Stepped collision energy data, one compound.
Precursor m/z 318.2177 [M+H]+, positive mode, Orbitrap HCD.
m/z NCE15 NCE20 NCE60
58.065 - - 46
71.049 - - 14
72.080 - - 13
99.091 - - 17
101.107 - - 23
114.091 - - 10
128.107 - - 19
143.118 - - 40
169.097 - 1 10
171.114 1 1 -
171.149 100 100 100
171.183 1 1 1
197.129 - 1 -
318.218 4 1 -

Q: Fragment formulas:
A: 171.149 C9H19N2O+; 143.118 C7H15N2O+; 128.107 C7H14NO+; 101.107 C5H13N2+; 99.091 C5H11N2+; 72.080 C4H10N+; 71.049 C4H7O+; 58.065 C3H8N+
Q: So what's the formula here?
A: C18H27N3O2
Q: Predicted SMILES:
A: Cc1ccc(NC(=O)N2CCCN(C3CCOC3)CC2)cc1C
